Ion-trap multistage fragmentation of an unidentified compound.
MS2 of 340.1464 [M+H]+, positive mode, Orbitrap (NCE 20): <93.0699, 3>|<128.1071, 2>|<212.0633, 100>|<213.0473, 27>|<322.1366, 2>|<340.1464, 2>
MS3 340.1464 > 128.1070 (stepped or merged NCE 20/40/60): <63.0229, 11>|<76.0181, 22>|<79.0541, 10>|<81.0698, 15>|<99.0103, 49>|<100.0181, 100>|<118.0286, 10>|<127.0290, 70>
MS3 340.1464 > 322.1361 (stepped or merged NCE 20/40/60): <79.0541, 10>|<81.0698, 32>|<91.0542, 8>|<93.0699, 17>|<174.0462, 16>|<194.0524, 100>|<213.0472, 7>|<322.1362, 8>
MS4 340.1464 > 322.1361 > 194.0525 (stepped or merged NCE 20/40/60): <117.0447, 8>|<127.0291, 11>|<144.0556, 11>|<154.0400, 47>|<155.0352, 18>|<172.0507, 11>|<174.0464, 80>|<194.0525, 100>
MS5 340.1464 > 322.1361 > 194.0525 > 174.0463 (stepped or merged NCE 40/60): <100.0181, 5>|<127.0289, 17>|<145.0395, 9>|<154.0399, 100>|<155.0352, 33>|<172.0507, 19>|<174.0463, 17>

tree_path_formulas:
C16H20F2N3O3+ -(C9H6F2N2O2)-> C7H14NO+
C16H20F2N3O3+ -(H2O)-> C16H18F2N3O2+ -(C7H12O2)-> C9H6F2N3+ -(FH)-> C9H5FN3+
Question: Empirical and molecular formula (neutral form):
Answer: C16H19F2N3O3
Question: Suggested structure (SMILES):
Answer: O=C(NC1(CCO)CCOCC1)c1cccc2[nH]c(C(F)F)nc12
